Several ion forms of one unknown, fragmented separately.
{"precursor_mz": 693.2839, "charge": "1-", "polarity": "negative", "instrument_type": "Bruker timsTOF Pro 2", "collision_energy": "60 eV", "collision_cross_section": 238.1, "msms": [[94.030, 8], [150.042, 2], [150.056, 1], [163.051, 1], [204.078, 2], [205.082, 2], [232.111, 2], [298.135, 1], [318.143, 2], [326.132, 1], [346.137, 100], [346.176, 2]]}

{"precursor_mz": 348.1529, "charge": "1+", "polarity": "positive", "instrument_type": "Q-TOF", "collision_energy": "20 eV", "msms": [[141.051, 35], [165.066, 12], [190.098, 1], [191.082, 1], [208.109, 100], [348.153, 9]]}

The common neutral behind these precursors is 347.1456 from 693.2839 as [2M-H]-; 347.1456 from 348.1529 as [M+H]+.
Which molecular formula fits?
C18H19F2N3O2
Write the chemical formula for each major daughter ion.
from the [2M-H]- precursor, 346.137 C18H18F2N3O2-, 94.030 C5H4NO-
SMILES:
CC(c1ccc(F)cc1F)N1CCN(C(=O)c2cccc(=O)[nH]2)CC1
